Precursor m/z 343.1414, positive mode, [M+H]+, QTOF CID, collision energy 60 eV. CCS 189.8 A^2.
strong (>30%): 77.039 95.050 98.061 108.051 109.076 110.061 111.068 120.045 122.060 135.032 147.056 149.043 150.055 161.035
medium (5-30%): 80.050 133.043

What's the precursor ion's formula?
C17H19N4O4+
Molecular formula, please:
C17H18N4O4
Give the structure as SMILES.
COc1ccc(-c2noc(Cn3cnc(C)c(C)c3=O)n2)c(OC)c1
